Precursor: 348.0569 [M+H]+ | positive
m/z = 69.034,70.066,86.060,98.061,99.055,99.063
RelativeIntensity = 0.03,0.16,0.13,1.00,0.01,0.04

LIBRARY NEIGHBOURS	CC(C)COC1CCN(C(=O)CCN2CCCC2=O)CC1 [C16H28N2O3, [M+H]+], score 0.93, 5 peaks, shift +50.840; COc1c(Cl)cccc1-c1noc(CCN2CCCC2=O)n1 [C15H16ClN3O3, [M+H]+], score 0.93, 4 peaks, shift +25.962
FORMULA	C16H14ClN3O2S
DIAGNOSTIC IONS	70.066 = pyrrolinium (proline/pyrrolidine immonium)
GROUPS	lactam, benzene ring, thiophene, aryl chloride
SMILES	O=C1CCCN1CCc1nc(-c2sc3ccccc3c2Cl)no1
INSTRUMENT	Bruker timsTOF Pro 2
COLLISION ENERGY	60 eV
CCS	177.7
